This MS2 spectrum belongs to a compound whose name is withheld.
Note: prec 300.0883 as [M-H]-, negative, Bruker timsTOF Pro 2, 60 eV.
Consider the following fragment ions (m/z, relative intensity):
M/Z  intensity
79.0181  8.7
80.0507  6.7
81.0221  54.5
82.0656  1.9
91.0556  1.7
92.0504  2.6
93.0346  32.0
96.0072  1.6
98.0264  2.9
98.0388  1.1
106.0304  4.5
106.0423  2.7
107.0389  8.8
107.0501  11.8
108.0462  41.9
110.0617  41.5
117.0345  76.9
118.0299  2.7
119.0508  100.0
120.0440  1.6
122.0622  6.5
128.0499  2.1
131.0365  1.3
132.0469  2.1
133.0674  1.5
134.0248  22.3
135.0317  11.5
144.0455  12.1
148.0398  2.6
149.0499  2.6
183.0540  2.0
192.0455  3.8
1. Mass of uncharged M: 301.0950
2. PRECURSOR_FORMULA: C16H14NO5-
3. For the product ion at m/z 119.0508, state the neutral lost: C8H7NO4
4. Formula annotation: C16H15NO5
5. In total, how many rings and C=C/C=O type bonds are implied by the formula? 10
6. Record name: 5-{[(2,3-dihydro-1-benzofuran-2-yl)formamido]methyl}-2-methylfuran-3-carboxylic acid
7. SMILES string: Cc1oc(CNC(=O)C2Cc3ccccc3O2)cc1C(=O)O
